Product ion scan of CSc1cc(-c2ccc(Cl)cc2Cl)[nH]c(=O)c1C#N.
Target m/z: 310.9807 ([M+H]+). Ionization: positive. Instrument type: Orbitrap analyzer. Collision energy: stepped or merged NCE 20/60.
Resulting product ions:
Tall:
310.981
Medium:
212.014	245.975	258.001	260.988	295.958
Short:
74.990	196.021	198.024	223.033	225.022	232.994	251.985	267.963
